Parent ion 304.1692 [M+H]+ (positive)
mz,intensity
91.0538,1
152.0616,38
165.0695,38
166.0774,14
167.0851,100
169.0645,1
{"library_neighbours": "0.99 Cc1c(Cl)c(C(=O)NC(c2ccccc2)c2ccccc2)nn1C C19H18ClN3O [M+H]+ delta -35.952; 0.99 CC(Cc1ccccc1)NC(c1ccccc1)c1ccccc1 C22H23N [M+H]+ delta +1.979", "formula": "C21H21NO", "precursor_ion": "C21H22NO+", "fragments": "167.0851 C13H11+; 166.0774 C13H10+; 165.0695 C13H9+", "groups": "methoxy; secondary amine; benzene ring", "name": "N-benzhydryl-N-(2-methoxybenzyl)amine", "smiles": "COc1ccccc1CNC(c1ccccc1)c1ccccc1", "instrument": "Orbitrap ID-X", "collision_energy": "60% (normalized)"}
